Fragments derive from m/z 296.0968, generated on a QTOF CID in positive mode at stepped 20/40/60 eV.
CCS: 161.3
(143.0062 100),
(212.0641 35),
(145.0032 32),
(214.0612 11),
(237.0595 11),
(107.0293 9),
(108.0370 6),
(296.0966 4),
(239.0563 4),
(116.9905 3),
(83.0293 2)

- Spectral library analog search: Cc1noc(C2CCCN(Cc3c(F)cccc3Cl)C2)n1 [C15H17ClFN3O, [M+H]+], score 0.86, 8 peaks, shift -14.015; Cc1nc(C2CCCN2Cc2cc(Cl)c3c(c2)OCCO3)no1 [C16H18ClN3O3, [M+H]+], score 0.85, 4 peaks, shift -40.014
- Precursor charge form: [M+H]+
- Formula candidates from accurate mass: C9H12F3N5O3 (+1.0 ppm), C6H17Cl2F2N7 (+1.6 ppm), C14H15ClFN3O (+2.6 ppm), C7H17F3N3O4P (-4.6 ppm), C17H11F2N3 (-8.7 ppm); 36 CHNOPSFCl formulas within 10 ppm
- Write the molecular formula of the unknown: C14H15ClFN3O
- Elucidated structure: c1(CN(Cc2c(F)cccc2Cl)C2CC2)nnc(C)o1
- What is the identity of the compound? N-[(2-chloro-6-fluorophenyl)methyl]-N-[(5-methyl-1,3,4-oxadiazol-2-yl)methyl]cyclopropanamine
